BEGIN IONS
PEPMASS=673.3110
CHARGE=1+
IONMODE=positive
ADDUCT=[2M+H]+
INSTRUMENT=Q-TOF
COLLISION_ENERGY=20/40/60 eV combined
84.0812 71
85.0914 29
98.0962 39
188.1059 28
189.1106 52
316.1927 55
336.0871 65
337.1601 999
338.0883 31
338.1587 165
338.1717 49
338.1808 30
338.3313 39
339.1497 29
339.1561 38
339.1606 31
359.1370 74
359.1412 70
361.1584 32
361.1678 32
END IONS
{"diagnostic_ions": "84.0812 = tetrahydropyridinium (piperidine type)", "formula": "C17H24N2O3S", "rdbe": "7", "smiles": "O=S(=O)(c1cccc(NC(=O)C2CCCC2)c1)N1CCCCC1", "name": "N-[3-(piperidine-1-sulfonyl)phenyl]cyclopentanecarboxamide"}
